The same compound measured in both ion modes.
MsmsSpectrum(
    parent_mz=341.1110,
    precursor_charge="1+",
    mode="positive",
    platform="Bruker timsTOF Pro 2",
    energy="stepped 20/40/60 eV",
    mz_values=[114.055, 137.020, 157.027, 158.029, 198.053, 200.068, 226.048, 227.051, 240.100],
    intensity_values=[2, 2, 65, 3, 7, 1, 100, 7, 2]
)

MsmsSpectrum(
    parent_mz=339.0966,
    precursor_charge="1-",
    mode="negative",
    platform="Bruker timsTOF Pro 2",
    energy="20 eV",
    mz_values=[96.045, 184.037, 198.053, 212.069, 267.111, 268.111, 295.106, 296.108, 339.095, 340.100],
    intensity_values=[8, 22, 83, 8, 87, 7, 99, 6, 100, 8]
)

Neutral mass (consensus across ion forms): 340.1037 from 341.1110 as [M+H]+; 340.1039 from 339.0966 as [M-H]-
formula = C16H15F3N2O3
fragments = from the [M-H]- precursor, 295.106 C15H14F3N2O-; 267.111 C14H14F3N2-; 198.053 C10H7F3N-; 184.037 C9H5F3N-; 96.045 C5H6NO-
smiles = Cn1c(C(=O)N(CC(=O)O)C2CC2)cc2cc(C(F)(F)F)ccc21
